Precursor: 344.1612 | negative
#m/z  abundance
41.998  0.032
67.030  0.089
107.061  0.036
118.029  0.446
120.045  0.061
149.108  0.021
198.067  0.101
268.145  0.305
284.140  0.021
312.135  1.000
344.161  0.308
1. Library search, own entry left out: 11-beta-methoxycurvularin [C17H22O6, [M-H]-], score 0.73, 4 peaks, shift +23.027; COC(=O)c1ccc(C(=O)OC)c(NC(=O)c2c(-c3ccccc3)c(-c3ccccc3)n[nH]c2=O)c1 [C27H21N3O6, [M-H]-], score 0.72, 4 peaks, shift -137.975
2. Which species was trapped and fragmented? [M-H]-
3. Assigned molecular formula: C18H23N3O4
4. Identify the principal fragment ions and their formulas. 312.135 C17H18N3O3-, 268.145 C16H18N3O-, 198.067 C11H8N3O-, 120.045 C7H6NO-, 118.029 C7H4NO-, 107.061 C6H7N2-, 67.030 C3H3N2-, 41.998 CNO-
5. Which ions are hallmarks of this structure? 41.998 = cyanate
6. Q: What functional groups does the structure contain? ester, amide, phenol, methoxy, benzene ring, pyrazole
7. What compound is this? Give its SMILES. Oc1cccc(C(NC(=O)c2ccnn2C(CC)CC)C(=O)OC)c1
8. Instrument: Orbitrap ID-X
9. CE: stepped or merged NCE 20/30/60
